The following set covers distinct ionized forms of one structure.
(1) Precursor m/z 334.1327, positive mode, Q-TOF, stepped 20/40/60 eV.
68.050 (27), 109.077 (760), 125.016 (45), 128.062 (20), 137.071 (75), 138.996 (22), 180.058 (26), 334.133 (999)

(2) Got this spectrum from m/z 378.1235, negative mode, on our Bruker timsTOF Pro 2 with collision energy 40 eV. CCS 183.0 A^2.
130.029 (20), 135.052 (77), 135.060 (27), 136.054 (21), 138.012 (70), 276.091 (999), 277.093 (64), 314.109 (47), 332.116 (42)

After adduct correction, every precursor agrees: 333.1254 from 334.1327 as [M+H]+, 333.1253 from 378.1235 as [M+HCOO]-.
Formula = C17H20ClN3O2
Fragments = from the [M+H]+ precursor, 137.071 C7H9N2O+; 125.016 C7H6Cl+; 109.077 C6H9N2+
Smiles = c1(C2C(O)CCN2C(=O)Cc2c(C)n[nH]c2C)ccc(Cl)cc1
